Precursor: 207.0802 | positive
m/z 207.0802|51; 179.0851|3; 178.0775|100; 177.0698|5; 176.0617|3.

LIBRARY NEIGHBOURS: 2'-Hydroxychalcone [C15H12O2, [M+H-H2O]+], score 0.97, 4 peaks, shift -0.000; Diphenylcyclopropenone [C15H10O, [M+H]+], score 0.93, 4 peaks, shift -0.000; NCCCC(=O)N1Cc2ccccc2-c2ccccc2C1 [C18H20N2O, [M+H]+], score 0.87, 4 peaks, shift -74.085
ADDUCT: [M+H-H2O]+
NEUTRAL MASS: 224.0837
CANDIDATE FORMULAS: C15H12O2 (-1.1 ppm), C6H14FN4O2P (-1.6 ppm), C7H16N2O4S (+1.8 ppm); 8 CHNOPSFCl formulas within 5 ppm
FORMULA: C15H12O2
PRECURSOR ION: C15H11O+
FRAGMENTS: 179.0851 C14H11+, 178.0775 C14H10+, 177.0698 C14H9+
NAME: 2-Hydroxychalcone
SMILES: O=C(C=Cc1ccccc1O)c1ccccc1
INSTRUMENT: Orbitrap ID-X
COLLISION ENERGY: 60% (normalized)
